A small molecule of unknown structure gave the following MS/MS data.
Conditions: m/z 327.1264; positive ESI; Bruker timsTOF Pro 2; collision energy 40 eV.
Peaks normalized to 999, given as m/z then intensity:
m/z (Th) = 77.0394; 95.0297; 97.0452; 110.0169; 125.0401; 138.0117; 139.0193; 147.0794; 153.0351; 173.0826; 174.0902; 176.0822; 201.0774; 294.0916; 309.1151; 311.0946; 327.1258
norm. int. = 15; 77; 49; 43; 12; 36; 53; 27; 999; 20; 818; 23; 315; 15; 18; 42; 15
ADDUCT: [M+H]+
FORMULA: C17H15FN4O2
GROUPS: amide, methoxy, benzene ring, aryl fluoride
SMILES: COc1ccc(F)cc1C(=O)Nc1ccc(-c2ncn(C)n2)cc1
